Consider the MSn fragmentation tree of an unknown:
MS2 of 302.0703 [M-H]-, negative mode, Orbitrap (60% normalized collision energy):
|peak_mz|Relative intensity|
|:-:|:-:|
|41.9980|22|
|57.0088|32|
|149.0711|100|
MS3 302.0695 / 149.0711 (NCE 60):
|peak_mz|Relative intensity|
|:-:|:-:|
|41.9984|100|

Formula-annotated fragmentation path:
C15H13ClN3O2-, minus C7H4ClNO gives C8H9N2O-
Question: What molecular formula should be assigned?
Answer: C15H14ClN3O2
Question: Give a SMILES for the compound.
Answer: Cc1ccccc1C(=O)NNC(=O)Nc1ccc(Cl)cc1
